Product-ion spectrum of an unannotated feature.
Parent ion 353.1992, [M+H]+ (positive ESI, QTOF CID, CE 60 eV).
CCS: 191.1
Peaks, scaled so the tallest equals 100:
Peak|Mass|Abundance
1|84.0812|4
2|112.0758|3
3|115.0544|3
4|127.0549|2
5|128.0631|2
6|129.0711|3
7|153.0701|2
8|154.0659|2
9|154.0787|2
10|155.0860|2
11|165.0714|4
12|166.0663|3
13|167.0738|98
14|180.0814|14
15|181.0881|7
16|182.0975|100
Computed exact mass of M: 352.1899. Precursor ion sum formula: C20H25N4O2+. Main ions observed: 182.0975 C13H12N+, 180.0814 C13H10N+, 167.0738 C12H9N+. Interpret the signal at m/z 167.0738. C12H9N+. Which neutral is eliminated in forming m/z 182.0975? C7H13N3O2. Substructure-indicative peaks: 84.0812 = tetrahydropyridinium (piperidine type). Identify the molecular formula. C20H24N4O2. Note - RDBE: 11. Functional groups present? amide; urea; benzene ring; pyridine; piperidine. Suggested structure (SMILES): CC(NC(=O)C1CCCN(C(N)=O)C1)c1ccc(-c2cccnc2)cc1.
